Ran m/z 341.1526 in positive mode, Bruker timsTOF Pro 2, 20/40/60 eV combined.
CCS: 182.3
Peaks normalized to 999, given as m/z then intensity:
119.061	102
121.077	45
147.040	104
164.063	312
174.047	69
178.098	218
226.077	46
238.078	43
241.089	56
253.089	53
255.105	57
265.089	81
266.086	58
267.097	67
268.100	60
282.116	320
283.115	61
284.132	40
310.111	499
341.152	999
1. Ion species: [M+H]+
2. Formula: C17H17FN6O
3. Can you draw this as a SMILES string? CN1C(=O)CC(Nc2ncnc3ccc(F)cc23)C1c1ccnn1C
